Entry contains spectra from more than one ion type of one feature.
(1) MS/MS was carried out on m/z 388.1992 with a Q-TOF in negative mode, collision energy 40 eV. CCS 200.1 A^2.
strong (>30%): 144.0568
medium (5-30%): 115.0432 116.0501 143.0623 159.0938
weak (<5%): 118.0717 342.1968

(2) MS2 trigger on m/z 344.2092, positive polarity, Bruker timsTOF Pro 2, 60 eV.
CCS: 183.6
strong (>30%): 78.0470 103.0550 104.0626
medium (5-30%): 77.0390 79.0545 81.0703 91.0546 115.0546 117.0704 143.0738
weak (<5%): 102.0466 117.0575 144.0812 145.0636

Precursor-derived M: 343.2010 from 388.1992 as [M+HCOO]-; 343.2019 from 344.2092 as [M+H]+.
What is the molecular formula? C18H25N5O2. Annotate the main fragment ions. from the [M+H]+ precursor, 104.0626 C8H8+, 103.0550 C8H7+, 81.0703 C6H9+, 79.0545 C6H7+, 78.0470 C6H6+. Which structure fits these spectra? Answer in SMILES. COCC1(CNC(=O)NC(C)c2ccc(-n3ccnn3)cc2)CCC1.
